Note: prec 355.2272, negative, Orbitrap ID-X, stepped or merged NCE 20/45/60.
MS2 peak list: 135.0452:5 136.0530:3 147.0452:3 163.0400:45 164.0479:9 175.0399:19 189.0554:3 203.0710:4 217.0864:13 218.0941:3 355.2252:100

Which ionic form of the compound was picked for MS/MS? [M-H]-. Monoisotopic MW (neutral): 356.2351. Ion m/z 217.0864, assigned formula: C13H13O3-. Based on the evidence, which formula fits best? C23H32O3. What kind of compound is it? Sesquiterpenoids. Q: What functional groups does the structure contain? aldehyde; phenol; benzene ring; prenyl. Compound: Ilicicolin B. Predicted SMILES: CC(C)=CCCC(C)=CCCC(C)=CCc1c(O)cc(C)c(C=O)c1O. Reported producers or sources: Neonectria coccinea, Nectria selenosporii, Albatrellus ovinus.
